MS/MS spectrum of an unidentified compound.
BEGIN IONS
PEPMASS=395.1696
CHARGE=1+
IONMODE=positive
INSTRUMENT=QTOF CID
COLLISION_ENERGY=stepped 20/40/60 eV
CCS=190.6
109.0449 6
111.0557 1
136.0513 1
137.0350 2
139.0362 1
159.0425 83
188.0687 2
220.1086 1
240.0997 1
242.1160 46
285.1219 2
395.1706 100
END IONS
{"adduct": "[M+H]+", "neutral_mass": "394.1617", "precursor_ion": "C19H22F3N4O2+", "fragments": "242.1160 C13H15F3N+; 159.0425 C8H6F3+; 109.0449 C7H6F+", "formula": "C19H21F3N4O2", "rdbe": "10", "groups": "amide; methoxy; tertiary amine; benzene ring; piperidine; trifluoromethyl", "smiles": "COc1ccc(C(=O)NC2CCN(Cc3cccc(C(F)(F)F)c3)CC2)nn1"}
